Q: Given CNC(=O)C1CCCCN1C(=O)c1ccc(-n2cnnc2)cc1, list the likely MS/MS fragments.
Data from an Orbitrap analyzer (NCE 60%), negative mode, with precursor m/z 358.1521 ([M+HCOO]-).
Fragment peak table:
167.0820:5 138.0429:6 117.0453:23 68.0249:13 44.9977:100 41.9981:4
